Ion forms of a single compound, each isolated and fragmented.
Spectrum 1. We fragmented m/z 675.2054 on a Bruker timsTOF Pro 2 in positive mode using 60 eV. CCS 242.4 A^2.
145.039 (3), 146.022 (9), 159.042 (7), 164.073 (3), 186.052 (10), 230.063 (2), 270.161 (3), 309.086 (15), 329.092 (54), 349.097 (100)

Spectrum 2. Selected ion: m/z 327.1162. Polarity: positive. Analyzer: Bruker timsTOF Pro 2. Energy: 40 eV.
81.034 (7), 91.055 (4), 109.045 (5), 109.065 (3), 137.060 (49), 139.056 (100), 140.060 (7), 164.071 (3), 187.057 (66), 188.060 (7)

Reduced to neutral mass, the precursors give 326.1081 from 675.2054 as [2M+Na]+, 326.1089 from 327.1162 as [M+H]+.
formula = C15H16F2N2O4
fragments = from the [2M+Na]+ precursor, 349.097 C15H16F2N2NaO4+, 159.042 C8H8NaO2+, 145.039 C8H5N2O+
smiles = COc1ccc(CNC(=O)NCc2ccco2)c(OC(F)F)c1
